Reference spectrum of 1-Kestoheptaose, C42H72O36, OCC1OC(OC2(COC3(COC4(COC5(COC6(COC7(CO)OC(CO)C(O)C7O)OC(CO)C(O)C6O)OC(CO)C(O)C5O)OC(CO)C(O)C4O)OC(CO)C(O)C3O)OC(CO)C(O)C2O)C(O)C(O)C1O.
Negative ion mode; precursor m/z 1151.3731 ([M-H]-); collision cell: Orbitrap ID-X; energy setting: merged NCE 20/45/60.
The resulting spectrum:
179.0559 72 C6H11O6-
113.0243 84 C5H5O3-
101.0242 87 C4H5O3-
89.0241 100 C3H5O3-
71.0135 66 C3H3O2-
59.0136 52 C2H3O2-
